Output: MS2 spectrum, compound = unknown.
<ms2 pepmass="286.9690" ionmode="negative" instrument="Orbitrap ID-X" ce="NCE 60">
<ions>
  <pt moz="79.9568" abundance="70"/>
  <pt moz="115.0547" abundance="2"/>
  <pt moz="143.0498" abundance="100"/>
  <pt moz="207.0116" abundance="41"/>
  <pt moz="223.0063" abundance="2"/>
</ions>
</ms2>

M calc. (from [M-H]-): 286.9690 + 1.0073 = 287.9763 Da
Got 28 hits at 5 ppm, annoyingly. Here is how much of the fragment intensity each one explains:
C10H8O6S2 +0.2 ppm, 100%
C8H2F2N4O4S -0.7 ppm, 52%
C7H6F2O8S +3.9 ppm, 52%
C5H8F4O5S2 +4.7 ppm, 52%
C11H10ClO3PS -4.9 ppm, 99%
Coverage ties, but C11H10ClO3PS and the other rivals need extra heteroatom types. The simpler C10H8O6S2 is right (+0.2 ppm; RDBE 7).
How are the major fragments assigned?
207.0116 C10H7O3S-, loss of sulfur trioxide (O3S)
79.9568 O3S-, loss of C10H7O3S; SO3 radical anion
Annotated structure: 1,5-NAPHTHALENEDISULFONIC ACID (C10H8O6S2), c1cc(S(=O)(=O)O)c2cccc(S(=O)(=O)O)c2c1
Is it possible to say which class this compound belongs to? Naphthalene sulfonic acids and derivatives
